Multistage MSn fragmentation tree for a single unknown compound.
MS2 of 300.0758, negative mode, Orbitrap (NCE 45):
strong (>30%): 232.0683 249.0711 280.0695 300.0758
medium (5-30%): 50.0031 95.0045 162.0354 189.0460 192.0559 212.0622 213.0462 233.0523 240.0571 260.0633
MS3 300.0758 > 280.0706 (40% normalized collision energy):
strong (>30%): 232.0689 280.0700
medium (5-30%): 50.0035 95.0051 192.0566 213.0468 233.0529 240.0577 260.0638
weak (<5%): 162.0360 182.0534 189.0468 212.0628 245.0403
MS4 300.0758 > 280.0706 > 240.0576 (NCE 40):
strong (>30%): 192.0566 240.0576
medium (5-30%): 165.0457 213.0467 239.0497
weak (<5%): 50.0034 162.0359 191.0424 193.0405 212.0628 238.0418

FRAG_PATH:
C13H10F4N3O- -(FH)-> C13H9F3N3O- -(F2H2)-> C13H7FN3O-
ADDUCT	[M-H]-
FORMULA	C13H11F4N3O
SMILES	Cc1nc(Nc2ccc(OC(F)F)cc2)cc(C(F)F)n1
NAME	N-[4-(difluoromethoxy)phenyl]-6-(difluoromethyl)-2-methylpyrimidin-4-amine
